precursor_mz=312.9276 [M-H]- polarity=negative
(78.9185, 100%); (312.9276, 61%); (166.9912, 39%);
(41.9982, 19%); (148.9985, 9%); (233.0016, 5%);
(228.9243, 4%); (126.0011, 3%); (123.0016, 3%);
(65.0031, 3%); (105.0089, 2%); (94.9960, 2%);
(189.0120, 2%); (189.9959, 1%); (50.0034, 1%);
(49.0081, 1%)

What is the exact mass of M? 313.9361
Elemental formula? C10H7BrN2O3S
Peak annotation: 233.0016 C10H5N2O3S-, 166.9912 C6H3N2O2S-, 148.9985 C6HN2O3-, 78.9185 Br-, 41.9982 CNO-
Losses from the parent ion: BrH (hydrogen bromide) to 233.0016
Diagnostic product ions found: 78.9185 = bromide, 41.9982 = cyanate
Structure, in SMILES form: O=C(NNC(=O)c1cccs1)c1ccc(Br)o1
MS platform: Orbitrap ID-X
Which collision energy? NCE 20/30/60 merged
